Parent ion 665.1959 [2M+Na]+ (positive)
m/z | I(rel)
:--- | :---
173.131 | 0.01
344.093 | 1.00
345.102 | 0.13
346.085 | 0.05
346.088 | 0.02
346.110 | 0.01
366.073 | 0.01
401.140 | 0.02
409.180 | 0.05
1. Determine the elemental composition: C16H19NO4S
2. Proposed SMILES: C1Cc2sc(C(=O)N3CC4CCCC4C3C(=O)O)cc2CO1
3. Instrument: Bruker timsTOF Pro 2
4. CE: 20 eV
5. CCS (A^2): 254.0
